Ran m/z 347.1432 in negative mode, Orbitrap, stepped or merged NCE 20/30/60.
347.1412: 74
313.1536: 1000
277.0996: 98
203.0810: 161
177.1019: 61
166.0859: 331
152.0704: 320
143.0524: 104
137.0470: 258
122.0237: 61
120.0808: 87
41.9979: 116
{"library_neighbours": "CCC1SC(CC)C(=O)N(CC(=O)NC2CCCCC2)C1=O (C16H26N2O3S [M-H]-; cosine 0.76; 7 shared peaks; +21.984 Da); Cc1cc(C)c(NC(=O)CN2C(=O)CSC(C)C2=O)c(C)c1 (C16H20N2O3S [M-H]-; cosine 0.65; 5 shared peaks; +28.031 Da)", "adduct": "[M-H]-", "formula": "C18H24N2O3S", "fragments": "313.1536 C18H21N2O3-; 166.0859 C9H12NO2-; 152.0704 C8H10NO2-", "neutral_losses": "H2S (hydrogen sulfide) to 313.1536", "diagnostic_ions": "41.9979 = cyanate", "groups": "amide, imide, thioether, benzene ring", "smiles": "CCC1SC(CC)C(=O)N(CC(=O)Nc2cccc(C)c2C)C1=O"}
